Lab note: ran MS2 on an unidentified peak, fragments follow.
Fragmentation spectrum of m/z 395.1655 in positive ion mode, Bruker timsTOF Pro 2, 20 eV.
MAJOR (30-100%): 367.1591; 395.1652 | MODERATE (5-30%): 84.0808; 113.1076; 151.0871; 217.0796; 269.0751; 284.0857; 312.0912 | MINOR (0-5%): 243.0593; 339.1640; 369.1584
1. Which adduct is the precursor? [M+H]+
2. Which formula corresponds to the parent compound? C20H22N6OS
3. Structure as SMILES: O=C(Nc1nc(-c2ccc3c(c2)CCC3)cs1)c1cn(C2CCNCC2)nn1
